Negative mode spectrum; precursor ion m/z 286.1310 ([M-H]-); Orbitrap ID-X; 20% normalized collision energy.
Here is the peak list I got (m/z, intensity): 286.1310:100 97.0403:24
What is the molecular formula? C14H17N5O2
Structure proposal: Cn1c(C(=O)N2CCN(c3ccncc3)CC2)c[nH]c1=O
